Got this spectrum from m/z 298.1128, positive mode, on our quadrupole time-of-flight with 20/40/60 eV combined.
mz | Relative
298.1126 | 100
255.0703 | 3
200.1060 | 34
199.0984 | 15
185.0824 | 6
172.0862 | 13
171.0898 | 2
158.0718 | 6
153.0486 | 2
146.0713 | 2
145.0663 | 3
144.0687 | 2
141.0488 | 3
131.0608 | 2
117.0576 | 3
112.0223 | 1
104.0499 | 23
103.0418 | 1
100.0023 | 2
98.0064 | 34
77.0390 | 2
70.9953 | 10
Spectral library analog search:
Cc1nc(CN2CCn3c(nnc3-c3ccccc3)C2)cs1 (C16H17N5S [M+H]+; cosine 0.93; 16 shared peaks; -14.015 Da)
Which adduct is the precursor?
[M+H]+
From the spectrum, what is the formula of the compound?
C15H15N5S
Groups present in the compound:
tertiary amine, benzene ring, thiazole
Connectivity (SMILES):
c1ccc(-c2nnc3n2CCN(Cc2cscn2)C3)cc1
Name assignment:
4-({3-phenyl-5H,6H,7H,8H-[1,2,4]triazolo[4,3-a]pyrazin-7-yl}methyl)-1,3-thiazole
